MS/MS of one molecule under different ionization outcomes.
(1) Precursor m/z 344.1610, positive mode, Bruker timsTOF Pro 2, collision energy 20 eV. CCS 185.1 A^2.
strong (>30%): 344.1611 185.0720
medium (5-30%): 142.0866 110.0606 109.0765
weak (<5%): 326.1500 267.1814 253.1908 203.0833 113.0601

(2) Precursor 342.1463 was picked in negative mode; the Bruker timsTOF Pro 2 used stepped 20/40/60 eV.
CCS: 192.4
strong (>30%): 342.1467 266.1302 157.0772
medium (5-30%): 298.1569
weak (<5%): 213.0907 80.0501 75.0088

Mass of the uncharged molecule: 343.1537 from 344.1610 as [M+H]+; 343.1536 from 342.1463 as [M-H]-.
- What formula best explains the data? C18H21N3O4
- Annotate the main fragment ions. from the [M+H]+ precursor, 185.0720 C11H9N2O+; 142.0866 C7H12NO2+; 110.0606 C6H8NO+
- Best-matching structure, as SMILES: COCC1(C(=O)O)CCN(C(=O)c2ccc3nc(C)c(C)nc3c2)C1
